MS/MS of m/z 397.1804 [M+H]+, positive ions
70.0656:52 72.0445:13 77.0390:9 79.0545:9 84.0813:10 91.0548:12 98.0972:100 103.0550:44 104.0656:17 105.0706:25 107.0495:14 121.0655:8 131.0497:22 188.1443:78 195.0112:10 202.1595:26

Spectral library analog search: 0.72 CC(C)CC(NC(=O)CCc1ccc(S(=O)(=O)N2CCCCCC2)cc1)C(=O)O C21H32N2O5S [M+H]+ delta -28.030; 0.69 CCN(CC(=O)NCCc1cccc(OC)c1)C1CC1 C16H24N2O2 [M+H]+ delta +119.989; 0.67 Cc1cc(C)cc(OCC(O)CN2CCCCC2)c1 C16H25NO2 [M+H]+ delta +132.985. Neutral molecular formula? C19H28N2O5S. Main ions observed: 103.0550 C8H7+, 98.0972 C6H12N+, 70.0656 C4H8N+. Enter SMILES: COC(=O)CCNC(=O)CCc1ccc(S(=O)(=O)N2CCCCCC2)cc1. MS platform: Bruker timsTOF Pro 2. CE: 60 eV. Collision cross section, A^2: 190.6.
